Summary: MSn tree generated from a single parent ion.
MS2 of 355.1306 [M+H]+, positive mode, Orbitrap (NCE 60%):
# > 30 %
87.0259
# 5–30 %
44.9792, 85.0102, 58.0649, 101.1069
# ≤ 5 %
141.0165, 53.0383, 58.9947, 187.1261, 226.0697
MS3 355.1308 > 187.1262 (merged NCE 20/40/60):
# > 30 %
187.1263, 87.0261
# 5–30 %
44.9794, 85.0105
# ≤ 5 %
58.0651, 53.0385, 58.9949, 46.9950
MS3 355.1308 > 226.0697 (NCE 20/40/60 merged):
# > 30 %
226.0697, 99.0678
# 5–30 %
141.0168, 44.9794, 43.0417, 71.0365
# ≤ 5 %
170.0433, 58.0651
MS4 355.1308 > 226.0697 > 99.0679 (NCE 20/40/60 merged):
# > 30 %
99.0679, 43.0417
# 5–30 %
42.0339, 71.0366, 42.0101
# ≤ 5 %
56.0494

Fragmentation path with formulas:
C17H24FN2OS2+ -(C8H5FOS)-> C9H19N2S+
C17H24FN2OS2+ -(C6H11NS)-> C11H13FNOS+ -(C6H4FS)-> C5H9NO+
Q: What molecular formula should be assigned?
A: C17H23FN2OS2
Q: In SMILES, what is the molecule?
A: C(Sc1ccc(F)cc1)C(=O)N1CCCN(C2CCSC2)CC1
